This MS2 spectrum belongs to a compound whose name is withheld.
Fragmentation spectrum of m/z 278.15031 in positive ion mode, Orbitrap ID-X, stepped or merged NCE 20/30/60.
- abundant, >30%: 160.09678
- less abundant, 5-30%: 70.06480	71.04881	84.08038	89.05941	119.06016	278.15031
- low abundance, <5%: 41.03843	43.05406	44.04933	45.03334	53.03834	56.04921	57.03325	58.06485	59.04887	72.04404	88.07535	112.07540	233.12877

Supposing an [M+H]+ ion, M works out to 278.15031 - 1.0073 = 277.1430 Da.
My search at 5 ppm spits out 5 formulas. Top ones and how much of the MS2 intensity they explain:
C14H19N3O3 +1.4 ppm, 100%
C11H20FN3O4 -2.7 ppm, 95%
C9H20ClN7O +4.5 ppm, 34%
C12H24NO4P -4.6 ppm, 94%
Selected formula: C14H19N3O3 (error +1.4 ppm, RDBE 7).
Observed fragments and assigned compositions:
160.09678 C7H14NO3+, loss of C7H6N2
119.06016 C7H7N2+, loss of C7H13NO3
112.07540 C6H10NO+, loss of C8H10N2O2
88.07535 C4H10NO+, loss of C10H10N2O2
84.08038 C5H10N+, loss of C9H10N2O3
71.04881 C4H7O+, loss of C10H13N3O2
70.06480 C4H8N+, loss of C10H12N2O3
Parts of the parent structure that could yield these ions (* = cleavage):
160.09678 *CC(C)(CO)NC(=O)C(C)O
119.06016 *n1cnc2ccccc21
88.07535 *CC(C)(CO)N*
71.04881 *CC(*)(C)CO
This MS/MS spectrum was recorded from CC(O)C(=O)NC(C)(CO)Cn1cnc2ccccc21, which has the formula C14H19N3O3.
